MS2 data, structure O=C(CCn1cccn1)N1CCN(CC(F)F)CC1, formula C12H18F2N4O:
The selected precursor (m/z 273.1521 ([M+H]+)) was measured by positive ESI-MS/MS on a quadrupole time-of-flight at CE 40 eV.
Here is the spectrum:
strong (>30%): 123.0556 151.1045 162.0727
medium (5-30%): 69.0452 108.0622 149.0887 177.0839 205.1148
